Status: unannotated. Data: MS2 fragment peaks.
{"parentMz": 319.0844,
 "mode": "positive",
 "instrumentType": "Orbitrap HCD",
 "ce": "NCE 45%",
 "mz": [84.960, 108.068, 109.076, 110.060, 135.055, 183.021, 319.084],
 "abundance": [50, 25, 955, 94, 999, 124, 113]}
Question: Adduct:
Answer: [M+H]+
Question: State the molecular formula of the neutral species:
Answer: C16H15ClN2O3
Question: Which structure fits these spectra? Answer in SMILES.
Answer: Cc1ccncc1NC(=O)Cc1cc(Cl)c2c(c1)OCCO2
